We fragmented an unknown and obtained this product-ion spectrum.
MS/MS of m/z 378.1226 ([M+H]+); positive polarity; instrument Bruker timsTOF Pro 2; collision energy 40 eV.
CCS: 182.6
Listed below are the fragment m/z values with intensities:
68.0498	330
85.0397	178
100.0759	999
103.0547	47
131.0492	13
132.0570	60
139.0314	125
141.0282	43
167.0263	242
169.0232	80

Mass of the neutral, [M+H]+ basis: 378.1226 - 1.0073 = 377.1153 Da
116 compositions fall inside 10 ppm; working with C18H20ClN3O4 (+2.9 ppm; RDBE 10).
Reading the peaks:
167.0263 C9H8ClO+, loss of C9H13N3O3
139.0314 C8H8Cl+, loss of C10H13N3O4
100.0759 C5H10NO+, loss of C13H11ClN2O3
85.0397 C3H5N2O+, loss of C15H16ClNO3
68.0498 C4H6N+, loss of C14H15ClN2O4
Structure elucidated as COC1CC(c2nnc(C)o2)N(C(=O)C2COc3ccc(Cl)cc3C2)C1; its formula is C18H20ClN3O4.
